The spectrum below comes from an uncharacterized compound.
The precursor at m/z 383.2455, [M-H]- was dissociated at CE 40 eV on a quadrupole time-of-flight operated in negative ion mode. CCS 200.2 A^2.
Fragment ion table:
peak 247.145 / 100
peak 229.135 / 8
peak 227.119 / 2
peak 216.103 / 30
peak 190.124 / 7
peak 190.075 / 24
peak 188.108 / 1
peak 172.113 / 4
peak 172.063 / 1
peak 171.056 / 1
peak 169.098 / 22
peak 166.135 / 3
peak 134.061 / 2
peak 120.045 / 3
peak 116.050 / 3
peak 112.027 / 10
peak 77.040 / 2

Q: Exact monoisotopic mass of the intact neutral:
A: 384.2525
Q: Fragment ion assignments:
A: 247.145 C14H19N2O2-; 229.135 C14H17N2O-; 216.103 C13H14NO2-; 190.075 C10H10N2O2-; 169.098 C8H13N2O2-
Q: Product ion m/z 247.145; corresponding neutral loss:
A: C8H12N2
Q: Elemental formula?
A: C22H32N4O2
Q: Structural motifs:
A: amide; benzene ring; pyrazole
Q: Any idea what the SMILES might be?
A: CCC(C)C(NC(=O)c1ccccc1)C(=O)N(C)Cc1cc(C(C)(C)C)[nH]n1
Q: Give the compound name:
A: N-[(5-tert-butyl-1H-pyrazol-3-yl)methyl]-N,3-dimethyl-2-(phenylformamido)pentanamide
